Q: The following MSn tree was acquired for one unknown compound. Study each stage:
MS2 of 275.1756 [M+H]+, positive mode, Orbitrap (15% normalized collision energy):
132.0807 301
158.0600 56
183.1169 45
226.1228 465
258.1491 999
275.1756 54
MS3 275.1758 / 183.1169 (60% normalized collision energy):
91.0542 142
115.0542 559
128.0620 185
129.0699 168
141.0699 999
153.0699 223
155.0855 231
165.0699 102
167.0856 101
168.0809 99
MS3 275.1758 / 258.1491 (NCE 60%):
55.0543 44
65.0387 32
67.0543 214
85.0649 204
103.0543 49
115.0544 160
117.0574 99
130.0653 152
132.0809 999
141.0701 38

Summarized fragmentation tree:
C16H23N2O2+, minus H3N gives C16H20NO2+
1. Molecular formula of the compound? C16H22N2O2
2. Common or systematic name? N-[(1R,2R)-1-amino-2,3-dihydro-1H-inden-2-yl]-2-(1-methoxycyclobutyl)acetamide
3. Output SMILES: COC1(CC(=O)NC2Cc3ccccc3C2N)CCC1
